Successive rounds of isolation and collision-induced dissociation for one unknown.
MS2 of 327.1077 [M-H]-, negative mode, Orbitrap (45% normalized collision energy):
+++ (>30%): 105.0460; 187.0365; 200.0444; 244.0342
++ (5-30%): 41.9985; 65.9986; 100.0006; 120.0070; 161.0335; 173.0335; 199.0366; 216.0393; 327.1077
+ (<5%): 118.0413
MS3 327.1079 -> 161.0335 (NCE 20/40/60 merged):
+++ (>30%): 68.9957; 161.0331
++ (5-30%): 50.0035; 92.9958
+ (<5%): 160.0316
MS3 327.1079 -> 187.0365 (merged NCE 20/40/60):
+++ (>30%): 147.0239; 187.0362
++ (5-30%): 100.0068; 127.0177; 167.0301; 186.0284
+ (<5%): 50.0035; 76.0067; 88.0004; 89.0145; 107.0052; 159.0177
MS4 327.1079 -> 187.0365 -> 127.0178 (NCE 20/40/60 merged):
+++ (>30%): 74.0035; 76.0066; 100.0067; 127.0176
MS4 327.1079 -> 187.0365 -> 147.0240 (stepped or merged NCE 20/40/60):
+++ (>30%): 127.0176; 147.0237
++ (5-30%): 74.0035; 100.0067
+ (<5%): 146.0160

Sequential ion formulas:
C14H14F3N4O2- -(C8H10N2O2)-> C6H4F3N2-
Formula	C14H15F3N4O2
Smiles	Cc1nc(C(=O)Nc2cc(C(C)(C)C)no2)cc(C(F)(F)F)n1
